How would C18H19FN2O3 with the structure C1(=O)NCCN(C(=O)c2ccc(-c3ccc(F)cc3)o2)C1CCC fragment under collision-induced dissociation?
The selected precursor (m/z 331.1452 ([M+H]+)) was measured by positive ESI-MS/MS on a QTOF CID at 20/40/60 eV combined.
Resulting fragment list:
331.146 8
303.151 39
232.078 100
189.035 64
133.045 75
